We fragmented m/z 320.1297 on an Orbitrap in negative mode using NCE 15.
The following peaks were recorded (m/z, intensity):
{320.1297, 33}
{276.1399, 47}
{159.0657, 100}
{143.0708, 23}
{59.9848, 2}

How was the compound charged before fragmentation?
[M-H]-
Elemental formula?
C17H20FNO4
Molecular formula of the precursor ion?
C17H19FNO4-
Major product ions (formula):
276.1399 C16H19FNO2-
Best-matching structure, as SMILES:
CC1(C(=O)N2CCc3cc(F)c(C(=O)O)cc3C2)CCCOC1
